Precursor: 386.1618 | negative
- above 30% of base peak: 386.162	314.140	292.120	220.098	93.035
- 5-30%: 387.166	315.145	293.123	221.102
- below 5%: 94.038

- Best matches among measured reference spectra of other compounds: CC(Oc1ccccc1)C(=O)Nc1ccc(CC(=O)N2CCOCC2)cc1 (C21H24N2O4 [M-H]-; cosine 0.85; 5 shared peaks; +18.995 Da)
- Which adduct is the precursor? [M-H]-
- Monoisotopic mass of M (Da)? 387.1682
- Formula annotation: C21H25NO6
- Can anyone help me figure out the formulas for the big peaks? 314.140 C18H20NO4-; 292.120 C15H18NO5-; 220.098 C12H14NO3-
- Structural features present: carboxylic acid; amide; benzene ring; furan
- Inferred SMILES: Cc1oc(C(=O)N(CCC(=O)O)C2CCOCC2)cc1COc1ccccc1
- Instrument: Bruker timsTOF Pro 2
- Energy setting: 20 eV
- CCS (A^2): 198.5
